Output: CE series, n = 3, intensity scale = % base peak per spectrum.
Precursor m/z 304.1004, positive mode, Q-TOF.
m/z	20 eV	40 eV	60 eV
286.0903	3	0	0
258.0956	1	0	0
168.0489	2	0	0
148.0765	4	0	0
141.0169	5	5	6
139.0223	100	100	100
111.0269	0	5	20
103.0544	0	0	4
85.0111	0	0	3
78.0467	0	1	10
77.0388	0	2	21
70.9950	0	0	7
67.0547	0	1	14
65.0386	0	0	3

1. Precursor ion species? [M+H]+
2. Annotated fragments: 139.0223 C7H7OS+; 111.0269 C6H7S+; 77.0388 C6H5+
3. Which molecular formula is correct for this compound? C16H17NO3S
4. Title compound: 3-[(3,5-dimethylthiophen-2-yl)formamido]-2-phenylpropanoic acid
5. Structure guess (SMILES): Cc1cc(C)c(C(=O)NCC(C(=O)O)c2ccccc2)s1
